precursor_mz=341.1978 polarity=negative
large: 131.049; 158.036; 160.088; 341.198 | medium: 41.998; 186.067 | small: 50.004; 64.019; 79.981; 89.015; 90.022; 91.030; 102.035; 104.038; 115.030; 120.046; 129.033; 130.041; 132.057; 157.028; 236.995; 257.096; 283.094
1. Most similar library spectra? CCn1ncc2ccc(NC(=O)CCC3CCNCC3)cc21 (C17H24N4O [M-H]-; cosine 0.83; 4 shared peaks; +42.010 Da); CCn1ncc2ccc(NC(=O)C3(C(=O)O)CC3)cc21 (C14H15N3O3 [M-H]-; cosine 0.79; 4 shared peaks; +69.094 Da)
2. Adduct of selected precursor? [M-H]-
3. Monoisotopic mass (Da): 342.2056
4. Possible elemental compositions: C9H24F2N10O2 (-0.3 ppm), C11H30N6O4S (+0.4 ppm), C19H26N4O2 (-1.5 ppm), C12H26N10S (-3.5 ppm), C13H32Cl2N6 (-4.3 ppm); 19 CHNOPSFCl formulas within 5 ppm
5. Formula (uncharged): C19H26N4O2
6. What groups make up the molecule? urea, benzene ring, pyrrolidine, pyrazole
7. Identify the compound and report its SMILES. CCn1ncc2ccc(NC(=O)N3CCCC3C3CCOCC3)cc21
8. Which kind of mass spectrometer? Orbitrap ID-X, MSn scans merged into one pseudo-MS2
9. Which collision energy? merged NCE 20/40/45/60
